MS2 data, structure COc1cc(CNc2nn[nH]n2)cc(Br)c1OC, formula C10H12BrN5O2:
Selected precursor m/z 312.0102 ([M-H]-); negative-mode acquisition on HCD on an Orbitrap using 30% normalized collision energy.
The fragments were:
**INTENSE (30-100%)** 42.009 78.918 268.992 312.009
**MODERATE (5-30%)** 83.023
**FAINT (0-5%)** 252.961
